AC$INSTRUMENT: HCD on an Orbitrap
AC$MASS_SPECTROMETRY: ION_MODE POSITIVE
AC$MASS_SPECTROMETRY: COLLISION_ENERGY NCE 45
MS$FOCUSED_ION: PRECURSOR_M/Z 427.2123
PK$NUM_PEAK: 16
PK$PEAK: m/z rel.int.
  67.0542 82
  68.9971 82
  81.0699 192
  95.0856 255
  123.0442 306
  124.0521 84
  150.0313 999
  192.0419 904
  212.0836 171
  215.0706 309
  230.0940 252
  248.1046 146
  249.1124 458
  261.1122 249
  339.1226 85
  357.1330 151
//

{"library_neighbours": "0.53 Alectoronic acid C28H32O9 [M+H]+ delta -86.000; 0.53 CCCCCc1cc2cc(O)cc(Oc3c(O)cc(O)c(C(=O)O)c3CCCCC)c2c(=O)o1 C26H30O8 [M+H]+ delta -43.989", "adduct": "[M+H]+", "formula": "C25H30O6", "class": "Phenylpropanoids and polyketides > Isocoumarins and derivatives", "smiles": "CCCCCc1cc2cc(O)cc(Oc3c(O)cc(O)cc3CCCCC)c2c(=O)o1"}
